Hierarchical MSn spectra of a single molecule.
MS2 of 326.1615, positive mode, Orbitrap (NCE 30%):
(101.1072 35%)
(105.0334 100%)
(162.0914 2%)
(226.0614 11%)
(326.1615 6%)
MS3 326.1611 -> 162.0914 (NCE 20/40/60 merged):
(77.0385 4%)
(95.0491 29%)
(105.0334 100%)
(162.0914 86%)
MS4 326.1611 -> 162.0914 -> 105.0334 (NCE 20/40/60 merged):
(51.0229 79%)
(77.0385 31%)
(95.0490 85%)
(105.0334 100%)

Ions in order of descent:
C17H20N5O2+ -(C7H8N4O)-> C10H12NO+ -(C3H7N)-> C7H5O+
ADDUCT	[M+H]+
FORMULA	C17H19N5O2
SMILES	c1ccc(C(=O)N2CCCN(C(=O)c3nccnc3N)CC2)cc1
